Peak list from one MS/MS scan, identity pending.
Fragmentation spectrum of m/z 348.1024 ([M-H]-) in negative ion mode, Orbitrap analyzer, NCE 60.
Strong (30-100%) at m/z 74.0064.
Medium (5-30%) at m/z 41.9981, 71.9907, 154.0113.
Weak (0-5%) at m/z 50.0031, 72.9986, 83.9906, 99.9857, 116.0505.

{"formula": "C16H19N3O4S", "np_class": "Amino acids and Peptides / β-lactams / Penicillins", "smiles": "CC1(C)SC2C(NC(=O)C(N)c3ccccc3)C(=O)N2C1C(=O)O", "name": "Ampicillin", "reported_from": "Streptomyces niveus, Streptomyces koyangensis, Streptomyces hygroscopicus and 1 more"}
